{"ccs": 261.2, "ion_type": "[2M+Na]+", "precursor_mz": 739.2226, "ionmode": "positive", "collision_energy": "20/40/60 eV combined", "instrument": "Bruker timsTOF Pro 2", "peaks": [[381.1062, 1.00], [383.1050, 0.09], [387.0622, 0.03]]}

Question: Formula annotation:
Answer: C16H20F2N2O3S
Question: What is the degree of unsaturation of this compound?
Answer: 7
